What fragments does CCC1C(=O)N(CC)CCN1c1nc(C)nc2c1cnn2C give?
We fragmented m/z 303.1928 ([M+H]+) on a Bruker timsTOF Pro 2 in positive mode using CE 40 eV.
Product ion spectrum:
140.1082 (0.82)[C8H14NO+] 147.0671 (0.12)[C7H7N4+] 148.0743 (0.12) 149.0831 (0.16)[C7H9N4+] 162.0907 (0.11)
163.0897 (0.18) 164.0940 (0.17)[C7H10N5+] 175.0985 (0.06)[C9H11N4+] 176.0949 (0.65)[C8H10N5+] 188.0943 (0.20)[C9H10N5+]
190.1096 (0.64)[C9H12N5+] 192.1252 (0.07)[C9H14N5+] 204.1253 (0.17)[C10H14N5+] 216.1254 (0.18)[C11H14N5+] 217.1215 (0.16)[C10H13N6+]
218.1385 (0.08)[C11H16N5+] 273.1466 (0.07)[C13H17N6O+] 274.1536 (0.12)[C13H18N6O+] 275.1617 (0.24)[C13H19N6O+] 303.1931 (1.00)[C15H23N6O+]
